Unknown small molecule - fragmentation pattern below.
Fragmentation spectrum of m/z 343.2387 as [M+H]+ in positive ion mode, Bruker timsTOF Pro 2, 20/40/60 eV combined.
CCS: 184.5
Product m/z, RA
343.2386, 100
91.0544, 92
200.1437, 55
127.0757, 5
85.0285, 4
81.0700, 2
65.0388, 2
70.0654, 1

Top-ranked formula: C21H30N2O2. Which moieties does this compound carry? amide; tertiary amine; benzene ring; piperidine; pyrrolidine. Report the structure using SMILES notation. C1C(NC(=O)CCC2CCCO2)CC2CCC1N2Cc1ccccc1.
